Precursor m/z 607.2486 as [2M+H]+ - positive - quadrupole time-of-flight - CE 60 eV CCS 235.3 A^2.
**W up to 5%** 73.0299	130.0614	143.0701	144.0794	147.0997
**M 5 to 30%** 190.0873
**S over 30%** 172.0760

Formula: C15H17N3O4
Name: 1-(carbamoylamino)-1-oxopropan-2-yl 4-(2,5-dihydro-1H-pyrrol-1-yl)benzoate
Smiles: CC(OC(=O)c1ccc(N2CC=CC2)cc1)C(=O)NC(N)=O
